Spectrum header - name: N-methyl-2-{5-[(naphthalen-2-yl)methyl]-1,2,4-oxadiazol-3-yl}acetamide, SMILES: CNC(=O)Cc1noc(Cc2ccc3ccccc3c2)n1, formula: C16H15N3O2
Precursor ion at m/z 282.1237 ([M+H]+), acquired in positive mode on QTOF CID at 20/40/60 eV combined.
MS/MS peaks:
{"masses": [97.0404, 114.0671, 115.0555, 141.0709, 223.0869, 225.1027, 264.1137, 282.1251], "heights": [5, 19, 21, 100, 4, 14, 16, 24], "assignment": ["C4H5N2O+", "C4H8N3O+", "", "C11H9+", "C14H11N2O+", "C14H13N2O+", "C16H14N3O+", "C16H16N3O2+"]}
CCS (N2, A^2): 167.3
